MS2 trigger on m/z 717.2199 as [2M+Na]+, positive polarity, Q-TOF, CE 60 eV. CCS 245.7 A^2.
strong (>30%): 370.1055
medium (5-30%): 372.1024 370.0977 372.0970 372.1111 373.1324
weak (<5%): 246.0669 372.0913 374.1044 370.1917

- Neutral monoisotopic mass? 347.1149
- What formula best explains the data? C16H18ClN5O2
